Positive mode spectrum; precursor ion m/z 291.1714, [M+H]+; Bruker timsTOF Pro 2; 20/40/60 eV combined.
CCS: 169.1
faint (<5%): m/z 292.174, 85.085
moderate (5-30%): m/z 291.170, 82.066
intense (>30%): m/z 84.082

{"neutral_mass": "290.1630", "formula": "C16H22N2O3", "fragments": "84.082 C5H10N+; 82.066 C5H8N+", "rdbe": "7", "groups": "ester, amide, methoxy, tertiary amine, benzene ring, pyrrolidine", "name": "methyl (2S)-2-{[(2R)-1-methylpyrrolidin-2-yl]formamido}-3-phenylpropanoate", "smiles": "C1(C(=O)NC(Cc2ccccc2)C(=O)OC)CCCN1C"}
